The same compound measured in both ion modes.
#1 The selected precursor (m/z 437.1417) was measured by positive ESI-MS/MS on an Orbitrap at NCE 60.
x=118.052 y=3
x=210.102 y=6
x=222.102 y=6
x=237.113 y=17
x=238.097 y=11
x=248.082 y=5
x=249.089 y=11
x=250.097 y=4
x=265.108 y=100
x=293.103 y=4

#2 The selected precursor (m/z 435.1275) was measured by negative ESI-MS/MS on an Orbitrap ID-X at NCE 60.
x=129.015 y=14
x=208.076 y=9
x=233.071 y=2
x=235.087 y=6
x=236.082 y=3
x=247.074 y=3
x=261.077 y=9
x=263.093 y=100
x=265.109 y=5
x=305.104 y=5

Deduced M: 436.1344 from 437.1417 as [M+H]+, 436.1348 from 435.1275 as [M-H]-.
1. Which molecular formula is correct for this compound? C23H18F2N4O3
2. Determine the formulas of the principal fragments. from the [M+H]+ precursor, 265.108 C15H13N4O+; 238.097 C14H12N3O+; 237.113 C14H13N4+; 222.102 C14H12N3+; 210.102 C13H12N3+
3. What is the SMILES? c1cccc(-c2cc3nc4c(c(=O)n3[nH]2)CCN(C(=O)COc2ccc(F)c(F)c2)C4)c1
4. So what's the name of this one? 6-[2-(3,4-difluorophenoxy)acetyl]-2-phenyl-5,6,7,8-tetrahydropyrazolo[1,5-a]pyrido[3,4-d]pyrimidin-9(1H)-one
